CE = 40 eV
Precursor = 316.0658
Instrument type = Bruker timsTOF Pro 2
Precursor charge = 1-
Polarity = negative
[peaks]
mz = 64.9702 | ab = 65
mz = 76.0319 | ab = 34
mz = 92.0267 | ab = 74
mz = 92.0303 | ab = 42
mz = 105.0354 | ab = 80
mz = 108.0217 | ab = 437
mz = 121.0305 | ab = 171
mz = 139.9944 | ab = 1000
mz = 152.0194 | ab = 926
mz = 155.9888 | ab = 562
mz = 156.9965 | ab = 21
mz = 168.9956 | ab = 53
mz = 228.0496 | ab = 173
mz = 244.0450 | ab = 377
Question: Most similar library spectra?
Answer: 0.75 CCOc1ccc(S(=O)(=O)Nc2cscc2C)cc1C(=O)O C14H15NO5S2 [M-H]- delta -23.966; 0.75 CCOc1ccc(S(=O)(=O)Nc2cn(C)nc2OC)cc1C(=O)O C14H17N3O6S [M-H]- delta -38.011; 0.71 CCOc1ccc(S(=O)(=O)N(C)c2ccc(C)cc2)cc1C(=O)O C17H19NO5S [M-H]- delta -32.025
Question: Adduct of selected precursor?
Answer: [M-H]-
Question: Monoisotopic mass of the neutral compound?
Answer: 317.0733
Question: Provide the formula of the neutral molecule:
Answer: C13H16FNO5S
Question: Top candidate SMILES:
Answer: CCOc1ccc(S(=O)(=O)N2CCC(F)C2)cc1C(=O)O
